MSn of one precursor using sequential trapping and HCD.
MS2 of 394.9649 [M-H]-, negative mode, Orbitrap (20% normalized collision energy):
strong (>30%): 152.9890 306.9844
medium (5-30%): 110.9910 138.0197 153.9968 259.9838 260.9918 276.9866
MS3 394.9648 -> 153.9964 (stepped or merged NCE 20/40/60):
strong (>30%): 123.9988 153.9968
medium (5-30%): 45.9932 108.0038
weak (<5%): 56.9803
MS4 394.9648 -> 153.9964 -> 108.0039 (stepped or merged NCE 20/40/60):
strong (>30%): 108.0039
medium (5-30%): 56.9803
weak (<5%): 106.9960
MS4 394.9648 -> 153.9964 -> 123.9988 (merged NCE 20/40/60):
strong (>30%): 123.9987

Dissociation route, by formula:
C14H7N2O8S2- -(C8H3NO6S)-> C6H4NO2S- -(NO2)-> C6H4S-
C14H7N2O8S2- -(C8H3NO6S)-> C6H4NO2S- -(NO)-> C6H4OS-
Which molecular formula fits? C14H8N2O8S2. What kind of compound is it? Benzenoids > Benzene and substituted derivatives > Benzoic acids and derivatives. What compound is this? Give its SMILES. O=C(O)c1cc(SSc2ccc([N+](=O)[O-])c(C(=O)O)c2)ccc1[N+](=O)[O-].
